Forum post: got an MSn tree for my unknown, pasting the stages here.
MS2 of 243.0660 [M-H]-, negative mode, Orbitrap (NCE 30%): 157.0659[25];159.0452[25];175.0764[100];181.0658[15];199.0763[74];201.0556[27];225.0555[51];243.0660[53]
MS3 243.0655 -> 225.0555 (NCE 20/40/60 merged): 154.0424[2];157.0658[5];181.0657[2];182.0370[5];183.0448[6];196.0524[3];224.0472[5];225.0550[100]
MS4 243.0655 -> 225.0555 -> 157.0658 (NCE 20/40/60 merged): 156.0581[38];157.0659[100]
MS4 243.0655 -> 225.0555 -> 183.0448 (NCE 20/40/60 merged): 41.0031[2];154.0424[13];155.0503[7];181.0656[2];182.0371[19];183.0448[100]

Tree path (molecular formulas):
C14H11O4- -(H2O)-> C14H9O3- -(C2H2O)-> C12H7O2-
- Molecular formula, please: C14H12O4
- Resolved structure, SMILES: Oc1cc(O)cc(C=Cc2ccc(O)cc2O)c1
- Molecule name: Oxyresveratrol
